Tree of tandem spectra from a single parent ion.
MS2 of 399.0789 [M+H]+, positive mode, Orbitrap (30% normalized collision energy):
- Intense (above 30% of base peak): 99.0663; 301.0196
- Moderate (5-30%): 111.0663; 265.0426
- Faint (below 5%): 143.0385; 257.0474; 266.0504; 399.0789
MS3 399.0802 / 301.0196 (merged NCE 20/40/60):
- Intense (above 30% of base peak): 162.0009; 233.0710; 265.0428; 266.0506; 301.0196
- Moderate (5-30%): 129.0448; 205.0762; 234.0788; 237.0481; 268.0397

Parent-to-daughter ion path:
C18H16ClN6OS+, minus C3H6N4 gives C15H10ClN2OS+
Question: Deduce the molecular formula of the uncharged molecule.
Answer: C18H15ClN6OS
Question: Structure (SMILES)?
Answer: Cc1nnc(SCc2nc3ccccc3c(=O)n2-c2ccccc2Cl)n1N
